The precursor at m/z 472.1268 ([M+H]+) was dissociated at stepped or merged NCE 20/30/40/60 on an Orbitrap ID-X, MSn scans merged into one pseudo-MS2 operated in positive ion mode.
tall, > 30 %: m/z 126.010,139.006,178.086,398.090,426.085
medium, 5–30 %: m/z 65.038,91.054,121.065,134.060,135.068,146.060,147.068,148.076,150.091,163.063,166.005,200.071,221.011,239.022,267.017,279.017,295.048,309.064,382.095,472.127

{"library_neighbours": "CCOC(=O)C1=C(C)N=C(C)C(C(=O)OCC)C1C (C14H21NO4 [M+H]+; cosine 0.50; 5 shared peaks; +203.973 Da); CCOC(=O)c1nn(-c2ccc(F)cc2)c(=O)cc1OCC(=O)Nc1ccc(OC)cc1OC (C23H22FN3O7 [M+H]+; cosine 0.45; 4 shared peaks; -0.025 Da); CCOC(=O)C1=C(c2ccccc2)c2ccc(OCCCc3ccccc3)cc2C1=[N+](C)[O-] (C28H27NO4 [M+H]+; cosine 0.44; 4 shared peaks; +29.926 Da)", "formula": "C23H22ClN3O6", "fragments": "426.085 C21H17ClN3O5+; 398.090 C20H17ClN3O4+; 295.048 C13H12ClN2O4+; 178.086 C10H12NO2+; 150.091 C9H12NO+", "groups": "ester; amide; methoxy; benzene ring; aryl chloride", "smiles": "c1c(C)ccc(OC)c1NC(=O)COc1cc(=O)n(-c2ccccc2Cl)nc1C(=O)OCC"}
